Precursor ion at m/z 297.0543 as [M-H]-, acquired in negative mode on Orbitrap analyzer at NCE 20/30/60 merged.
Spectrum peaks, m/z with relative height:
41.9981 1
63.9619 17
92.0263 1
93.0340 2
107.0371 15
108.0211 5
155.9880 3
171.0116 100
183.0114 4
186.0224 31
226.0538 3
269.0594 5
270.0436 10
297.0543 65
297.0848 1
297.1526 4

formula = C12H14N2O5S
smiles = COc1ccc(S(=O)(=O)NC2CCC(=O)NC2=O)cc1
